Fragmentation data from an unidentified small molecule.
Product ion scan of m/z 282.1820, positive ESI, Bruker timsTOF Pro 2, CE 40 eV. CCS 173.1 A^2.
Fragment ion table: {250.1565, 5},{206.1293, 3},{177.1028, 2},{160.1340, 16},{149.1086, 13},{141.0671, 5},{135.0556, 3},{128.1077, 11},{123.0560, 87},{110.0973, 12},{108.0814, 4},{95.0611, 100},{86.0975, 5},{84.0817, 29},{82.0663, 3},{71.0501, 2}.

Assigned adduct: [M+H]+. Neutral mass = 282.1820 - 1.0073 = 281.1747 Da.
Candidates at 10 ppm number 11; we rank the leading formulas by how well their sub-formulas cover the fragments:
C14H23N3O3 +2.8 ppm, 96%
C12H20FN7 -6.0 ppm, 54%
C8H24N7O2P +6.5 ppm, 30%
C11H24FN3O4 -1.3 ppm, 19%
Note: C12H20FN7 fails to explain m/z 123.0560, but C14H23N3O3 accounts for it as C6H7N2O+.
C14H23N3O3 explains the most fragment signal, so it is taken as the formula (+2.8 ppm, 5 rings plus double bonds).
Top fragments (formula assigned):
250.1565 C13H20N3O2+, loss of methanol (CH4O)
160.1340 C8H18NO2+, loss of C6H6N2O
128.1077 C7H14NO+, loss of C7H10N2O2
123.0560 C6H7N2O+, loss of C8H17NO2
110.0973 C7H12N+, loss of C7H12N2O3
108.0814 C7H10N+, loss of C7H14N2O3
95.0611 C5H7N2+, loss of C9H17NO3
86.0975 C5H12N+, loss of C9H12N2O3
84.0817 C5H10N+, loss of C9H14N2O3
Cleavage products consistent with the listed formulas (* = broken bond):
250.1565 *CC1CN(C(=O)Cc2ccnn2C)CC(C)(C)O1
160.1340 *N1CC(COC)OC(C)(C)C1
128.1077 *CC1CN(*)CC(C)(C)O1
123.0560 *C(=O)Cc1ccnn1C
Structure: COCC1CN(C(=O)Cc2ccnn2C)CC(C)(C)O1 (C14H23N3O3).
